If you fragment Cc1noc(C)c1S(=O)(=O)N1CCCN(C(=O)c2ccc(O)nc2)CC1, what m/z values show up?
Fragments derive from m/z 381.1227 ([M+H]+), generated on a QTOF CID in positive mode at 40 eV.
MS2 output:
94.0291 93 C5H4NO+
98.0603 84 C5H8NO+
99.0918 63 C5H11N2+
122.0241 999 C6H4NO2+
163.0537 73 C5H11N2O2S+
260.1066 332 C10H18N3O3S+
